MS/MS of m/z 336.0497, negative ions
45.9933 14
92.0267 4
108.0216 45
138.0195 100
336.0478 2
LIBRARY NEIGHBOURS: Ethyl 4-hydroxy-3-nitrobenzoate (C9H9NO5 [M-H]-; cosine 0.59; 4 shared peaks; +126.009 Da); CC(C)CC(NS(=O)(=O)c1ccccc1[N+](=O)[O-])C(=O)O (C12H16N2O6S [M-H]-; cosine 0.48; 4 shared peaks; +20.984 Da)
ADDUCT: [M+Cl]-
CANDIDATE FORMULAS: C12H15NO8 (+1.8 ppm), C11H13F2N5OS (-2.0 ppm), C13H14ClF2N3O (+3.2 ppm), C13H17ClFN3S (-4.2 ppm), C10H20FNO4S2 (-4.9 ppm); 20 CHNOPSFCl formulas within 5 ppm
FORMULA: C12H15NO8
CLASS: Organooxygen compounds / Carbohydrates and carbohydrate conjugates
GROUPS: alcohol; nitro; glycoside; benzene ring
SMILES: [N+](=O)([O-])c1ccc(OC2OC(CO)C(O)C(O)C2O)cc1
NAME: p-Nitrophenyl-alpha-galactopyranoside
INSTRUMENT: Orbitrap ID-X, MSn scans merged into one pseudo-MS2
COLLISION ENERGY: merged NCE 15/20/40/60
